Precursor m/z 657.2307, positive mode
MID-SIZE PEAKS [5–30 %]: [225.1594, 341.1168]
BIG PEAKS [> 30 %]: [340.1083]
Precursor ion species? [2M+Na]+
Elemental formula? C16H19N3O2S
PRECURSOR_FORMULA: C32H38N6NaO4S2+
Instrument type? Bruker timsTOF Pro 2
Energy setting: 40 eV
CCS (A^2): 252.5
